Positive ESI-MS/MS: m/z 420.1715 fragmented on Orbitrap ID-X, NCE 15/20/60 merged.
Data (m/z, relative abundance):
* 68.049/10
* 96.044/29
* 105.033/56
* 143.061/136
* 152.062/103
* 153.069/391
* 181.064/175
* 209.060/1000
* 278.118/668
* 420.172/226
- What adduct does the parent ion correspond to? [M+H]+
- Neutral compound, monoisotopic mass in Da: 419.1645
- Write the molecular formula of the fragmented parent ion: C24H23FN3O3+
- Fragment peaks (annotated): 278.118 C18H16NO2+; 209.060 C14H9O2+; 153.069 C12H9+
- Looking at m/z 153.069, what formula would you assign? C12H9+
- Anyone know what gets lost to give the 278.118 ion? C6H7FN2O
- Characteristic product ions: 105.033 = benzoyl
- State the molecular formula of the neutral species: C24H22FN3O3
- Ring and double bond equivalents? 15
- Functional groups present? amide; ketone; benzene ring; pyrrolidine; pyrimidine; aryl fluoride
- Any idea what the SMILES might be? CCc1ncnc(OC2CCN(C(=O)c3ccccc3C(=O)c3ccccc3)C2)c1F
